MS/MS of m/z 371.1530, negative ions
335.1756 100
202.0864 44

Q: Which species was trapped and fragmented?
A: [M+Cl]-
Q: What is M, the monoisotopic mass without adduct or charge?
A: 336.1838
Q: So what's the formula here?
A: C21H24N2O2
Q: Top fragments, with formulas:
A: 335.1756 C21H23N2O2-; 202.0864 C12H12NO2-
Q: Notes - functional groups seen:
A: amide; lactam; benzene ring
Q: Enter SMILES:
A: c1(NC(=O)C2CC(=O)N(c3ccc(C)cc3C)C2)ccc(C)cc1C
Q: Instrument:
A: Orbitrap ID-X
Q: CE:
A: NCE 20%
